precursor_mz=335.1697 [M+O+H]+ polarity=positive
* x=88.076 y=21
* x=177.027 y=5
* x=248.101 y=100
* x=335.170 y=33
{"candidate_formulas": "C14H21F3N4O (+2.4 ppm), C8H24ClFN8O2 (-6.2 ppm), C9H22N10OS (-7.4 ppm); 26 CHNOPSFCl formulas within 10 ppm", "formula": "C14H21F3N4O", "smiles": "n1(C)nc(C(F)(F)F)cc1C(=O)NCC(C)(C)N1CCCC1", "instrument": "Bruker timsTOF Pro 2", "collision_energy": "20 eV", "ccs": "178.2"}
